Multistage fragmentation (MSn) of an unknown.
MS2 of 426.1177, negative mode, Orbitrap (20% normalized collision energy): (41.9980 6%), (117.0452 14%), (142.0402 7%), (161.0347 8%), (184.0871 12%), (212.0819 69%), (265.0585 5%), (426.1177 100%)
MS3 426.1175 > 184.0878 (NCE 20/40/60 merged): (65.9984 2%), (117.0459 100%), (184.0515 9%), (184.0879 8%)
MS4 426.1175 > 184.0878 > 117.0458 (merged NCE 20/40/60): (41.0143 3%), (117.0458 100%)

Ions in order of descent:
C21H15F3N5O2- -(C10H5F3N2O2)-> C11H10N3- -(C4H5N)-> C7H5N2-
Adduct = [M-H]-
Formula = C21H16F3N5O2
Name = 3-(2-{3-[3-(TRIFLUOROMETHYL)PHENYL]-1,2,4-OXADIAZOL-5-YL}PYRROLIDINE-1-CARBONYL)-1H-INDAZOLE
Smiles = O=C(c1n[nH]c2ccccc12)N1CCCC1c1nc(-c2cccc(C(F)(F)F)c2)no1
